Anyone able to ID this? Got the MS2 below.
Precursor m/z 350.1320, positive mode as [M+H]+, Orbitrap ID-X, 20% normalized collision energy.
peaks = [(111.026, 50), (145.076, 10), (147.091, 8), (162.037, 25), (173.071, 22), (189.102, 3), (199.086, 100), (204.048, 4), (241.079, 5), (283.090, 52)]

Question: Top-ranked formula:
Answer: C20H19N3OS
Question: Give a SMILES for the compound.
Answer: Cn1ccc2cc(NC(=O)CC(c3ccsc3)n3cccc3)ccc21
